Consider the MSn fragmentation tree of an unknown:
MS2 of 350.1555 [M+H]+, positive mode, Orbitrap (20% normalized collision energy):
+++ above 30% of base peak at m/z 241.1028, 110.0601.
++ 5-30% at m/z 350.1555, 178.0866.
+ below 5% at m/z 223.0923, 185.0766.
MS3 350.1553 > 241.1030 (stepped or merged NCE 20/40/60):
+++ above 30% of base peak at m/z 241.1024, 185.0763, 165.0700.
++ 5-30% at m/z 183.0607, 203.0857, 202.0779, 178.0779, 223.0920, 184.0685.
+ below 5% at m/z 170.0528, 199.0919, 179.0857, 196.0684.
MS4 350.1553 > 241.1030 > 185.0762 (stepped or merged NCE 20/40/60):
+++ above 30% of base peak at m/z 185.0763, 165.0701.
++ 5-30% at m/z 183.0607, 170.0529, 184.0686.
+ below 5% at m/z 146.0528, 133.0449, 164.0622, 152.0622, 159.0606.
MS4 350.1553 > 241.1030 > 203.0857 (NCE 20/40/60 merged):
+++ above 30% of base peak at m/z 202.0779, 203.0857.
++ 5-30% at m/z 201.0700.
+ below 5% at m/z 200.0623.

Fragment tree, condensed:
C22H21FNO2+ -(C6H7NO)-> C16H14FO+ -(C3H4O)-> C13H10F+
C22H21FNO2+ -(C6H7NO)-> C16H14FO+ -(FH3O)-> C16H11+
Formula	C22H20FNO2
Smiles	O=C(CCCc1ccc(-c2ccccc2F)cc1)Nc1ccc(O)cc1
Name	CMPD1
